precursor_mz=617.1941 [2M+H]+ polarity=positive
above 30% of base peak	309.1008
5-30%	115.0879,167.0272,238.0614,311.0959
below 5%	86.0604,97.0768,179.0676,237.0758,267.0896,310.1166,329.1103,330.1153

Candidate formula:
C15H17ClN2O3
For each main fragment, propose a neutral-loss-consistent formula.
309.1008 C15H18ClN2O3+; 167.0272 C9H8ClO+; 115.0879 C5H11N2O+
SMILES:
O=C1CCN(C(=O)C2COc3ccc(Cl)cc3C2)CCN1
Which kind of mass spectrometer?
Bruker timsTOF Pro 2
Collision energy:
20/40/60 eV combined
CCS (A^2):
227.1
